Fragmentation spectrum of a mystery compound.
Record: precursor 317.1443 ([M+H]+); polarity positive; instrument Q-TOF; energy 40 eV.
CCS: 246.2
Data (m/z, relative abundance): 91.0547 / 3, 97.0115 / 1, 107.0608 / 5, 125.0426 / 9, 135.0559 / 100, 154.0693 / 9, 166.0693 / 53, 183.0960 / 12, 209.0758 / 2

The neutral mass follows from [M+H]+ as 317.1443 - 1.0073 = 316.1370 Da.
Taking C16H20N4OS from the 42 candidates at 10 ppm (+3.9 ppm error, RDBE 9).
Assign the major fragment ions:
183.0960 C9H15N2S+, loss of C7H6N2O
166.0693 C9H12NS+, loss of C7H9N3O
154.0693 C8H12NS+, loss of C8H9N3O
135.0559 C7H7N2O+, loss of C9H14N2S
125.0426 C7H9S+, loss of C9H12N4O
107.0608 C6H7N2+, loss of C10H14N2OS
Product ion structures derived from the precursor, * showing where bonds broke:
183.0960 *NCC1CCCc2sc(C)nc21
166.0693 *CC1CCCc2sc(C)nc21
154.0693 *C1CCCc2sc(C)nc21
135.0559 *C(=O)Nc1cnccc1C
We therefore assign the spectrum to Cc1nc2c(s1)CCCC2CNC(=O)Nc1cnccc1C, a compound of formula C16H20N4OS.
